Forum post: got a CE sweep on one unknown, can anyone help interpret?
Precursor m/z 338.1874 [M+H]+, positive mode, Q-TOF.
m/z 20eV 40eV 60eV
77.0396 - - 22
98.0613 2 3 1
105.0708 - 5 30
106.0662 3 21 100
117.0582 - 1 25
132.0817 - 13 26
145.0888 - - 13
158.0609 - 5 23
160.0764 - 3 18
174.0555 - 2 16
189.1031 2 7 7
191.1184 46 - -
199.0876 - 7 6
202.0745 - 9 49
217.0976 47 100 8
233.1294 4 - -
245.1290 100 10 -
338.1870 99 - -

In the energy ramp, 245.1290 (C14H17N2O2+) starts as the base peak and 106.0662 (C7H8N+) ends as it.
FORMULA: C20H23N3O2
SMILES: Cc1cccc(C)c1NC(=O)N(C)C1CCN(c2ccccc2)C1=O
NAME: 1-(2,6-dimethylphenyl)-3-methyl-3-(2-oxo-1-phenylpyrrolidin-3-yl)urea
